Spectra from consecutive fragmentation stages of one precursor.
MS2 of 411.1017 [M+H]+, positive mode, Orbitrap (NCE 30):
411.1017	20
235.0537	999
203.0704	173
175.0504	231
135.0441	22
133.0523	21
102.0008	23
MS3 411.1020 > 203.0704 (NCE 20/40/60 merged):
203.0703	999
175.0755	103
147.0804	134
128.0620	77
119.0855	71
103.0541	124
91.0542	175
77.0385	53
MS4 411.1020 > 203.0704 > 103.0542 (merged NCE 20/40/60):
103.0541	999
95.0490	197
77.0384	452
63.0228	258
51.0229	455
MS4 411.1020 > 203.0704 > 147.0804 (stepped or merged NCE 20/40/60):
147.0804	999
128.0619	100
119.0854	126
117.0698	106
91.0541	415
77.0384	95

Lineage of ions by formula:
C21H19N2O5S+ -(C9H8N2O2S)-> C12H11O3+ -(C4H4O3)-> C8H7+
C21H19N2O5S+ -(C9H8N2O2S)-> C12H11O3+ -(C2O2)-> C10H11O+
Identify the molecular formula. C21H18N2O5S. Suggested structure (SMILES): COc1cccc(-c2nnc(SCCOc3ccc4c(C)cc(=O)oc4c3)o2)c1.
